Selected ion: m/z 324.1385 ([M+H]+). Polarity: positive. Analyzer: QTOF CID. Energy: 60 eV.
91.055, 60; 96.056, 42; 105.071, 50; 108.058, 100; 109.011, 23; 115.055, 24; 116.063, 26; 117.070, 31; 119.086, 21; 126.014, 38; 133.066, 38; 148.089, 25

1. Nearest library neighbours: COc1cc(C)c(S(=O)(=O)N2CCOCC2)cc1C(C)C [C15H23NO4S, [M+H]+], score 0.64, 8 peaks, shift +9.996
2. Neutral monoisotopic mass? 323.1304
3. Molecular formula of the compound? C15H21N3O3S
4. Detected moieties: methoxy; sulfonamide; benzene ring; pyrazole
5. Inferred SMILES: COc1cc(C)c(S(=O)(=O)Nc2c[nH]nc2C)cc1C(C)C
